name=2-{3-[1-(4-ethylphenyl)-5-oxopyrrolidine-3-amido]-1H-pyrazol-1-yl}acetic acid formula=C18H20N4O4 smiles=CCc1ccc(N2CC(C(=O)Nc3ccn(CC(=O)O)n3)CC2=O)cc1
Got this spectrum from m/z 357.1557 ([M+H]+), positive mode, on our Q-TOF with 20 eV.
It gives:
**large (over 30%)** 134.0967 [C9H12N+], 224.0671 [C9H10N3O4+]
**medium (5 to 30%)** 178.0616 [C8H8N3O2+], 357.1560 [C18H21N4O4+]
**small (up to 5%)** 142.0616 [C5H8N3O2+], 196.0722 [C8H10N3O3+], 216.1026 [C13H14NO2+]
Ion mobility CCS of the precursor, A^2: 188.3
